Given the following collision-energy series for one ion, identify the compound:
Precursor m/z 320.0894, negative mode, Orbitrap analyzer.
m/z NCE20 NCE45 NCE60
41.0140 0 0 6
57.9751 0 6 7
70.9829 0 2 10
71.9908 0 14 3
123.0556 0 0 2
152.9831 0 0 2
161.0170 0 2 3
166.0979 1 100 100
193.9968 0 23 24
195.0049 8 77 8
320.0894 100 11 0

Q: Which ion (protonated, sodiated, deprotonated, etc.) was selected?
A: [M-H]-
Q: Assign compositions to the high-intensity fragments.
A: 195.0049 C8H7N2S2-; 193.9968 C8H6N2S2-
Q: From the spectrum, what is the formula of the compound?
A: C15H19N3OS2
Q: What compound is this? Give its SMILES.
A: Cc1ccc(-c2csc(NC(=O)CCC3CCNC3)n2)s1
